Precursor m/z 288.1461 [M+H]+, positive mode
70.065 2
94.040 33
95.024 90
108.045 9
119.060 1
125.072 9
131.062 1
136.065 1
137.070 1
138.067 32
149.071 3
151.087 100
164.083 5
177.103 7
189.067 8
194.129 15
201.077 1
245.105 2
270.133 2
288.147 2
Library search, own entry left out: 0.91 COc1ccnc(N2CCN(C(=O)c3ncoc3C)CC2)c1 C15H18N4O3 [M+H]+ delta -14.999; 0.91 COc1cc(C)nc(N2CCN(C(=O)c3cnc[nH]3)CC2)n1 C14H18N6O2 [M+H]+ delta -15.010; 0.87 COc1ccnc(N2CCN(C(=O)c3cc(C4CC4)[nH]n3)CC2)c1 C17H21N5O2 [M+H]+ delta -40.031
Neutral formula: C14H17N5O2
Major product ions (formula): 151.087 C8H11N2O+; 95.024 C4H3N2O+; 94.040 C4H4N3+
Identify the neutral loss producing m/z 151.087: C6H7N3O
Groups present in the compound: amide, methoxy, pyridine, piperazine, pyrazole
Connectivity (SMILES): COc1ccnc(N2CCN(C(=O)c3cc[nH]n3)CC2)c1
Instrument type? Bruker timsTOF Pro 2
Collision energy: 40 eV
CCS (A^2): 163.5
